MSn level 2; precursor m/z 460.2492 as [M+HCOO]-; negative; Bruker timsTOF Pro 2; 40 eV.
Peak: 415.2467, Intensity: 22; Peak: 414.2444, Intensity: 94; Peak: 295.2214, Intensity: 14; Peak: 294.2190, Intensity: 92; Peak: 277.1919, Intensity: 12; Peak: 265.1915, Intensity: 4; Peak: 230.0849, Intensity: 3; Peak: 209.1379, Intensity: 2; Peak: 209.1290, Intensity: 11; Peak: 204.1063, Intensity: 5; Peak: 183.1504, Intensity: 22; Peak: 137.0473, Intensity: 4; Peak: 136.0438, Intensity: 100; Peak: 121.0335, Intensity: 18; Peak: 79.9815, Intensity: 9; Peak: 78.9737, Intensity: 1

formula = C20H37N3O4S
smiles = CCCCS(=O)(=O)N1CCC(C(=O)NC(C)(C)C(=O)NCC2CCCC2)CC1
name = 2-{[1-(butane-1-sulfonyl)piperidin-4-yl]formamido}-N-(cyclopentylmethyl)-2-methylpropanamide
